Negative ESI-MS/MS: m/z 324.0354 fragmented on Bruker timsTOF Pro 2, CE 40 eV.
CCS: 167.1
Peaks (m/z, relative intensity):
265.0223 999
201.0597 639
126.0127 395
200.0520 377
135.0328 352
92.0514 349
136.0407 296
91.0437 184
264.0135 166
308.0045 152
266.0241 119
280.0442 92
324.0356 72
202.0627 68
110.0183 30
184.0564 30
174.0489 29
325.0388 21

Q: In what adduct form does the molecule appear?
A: [M-H]-
Q: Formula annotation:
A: C14H12FNO5S
Q: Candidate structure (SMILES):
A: COc1ccc(F)cc1S(=O)(=O)Nc1ccc(C(=O)O)cc1
Q: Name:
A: 4-(5-fluoro-2-methoxybenzenesulfonamido)benzoic acid
